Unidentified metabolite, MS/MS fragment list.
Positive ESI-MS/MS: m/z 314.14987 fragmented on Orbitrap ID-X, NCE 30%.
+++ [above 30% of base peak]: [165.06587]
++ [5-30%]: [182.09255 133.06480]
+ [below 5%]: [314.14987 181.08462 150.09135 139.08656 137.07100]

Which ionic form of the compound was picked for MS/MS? [M+H]+. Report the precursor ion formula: C17H20N3O3+. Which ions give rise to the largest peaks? 182.09255 C8H12N3O2+; 165.06587 C8H9N2O2+; 133.06480 C9H9O+. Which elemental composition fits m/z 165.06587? C8H9N2O2+. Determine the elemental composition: C17H19N3O3. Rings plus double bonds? 10. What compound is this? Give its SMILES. COc1cc(CNC(=O)NC2c3ccccc3CC2O)ccn1.
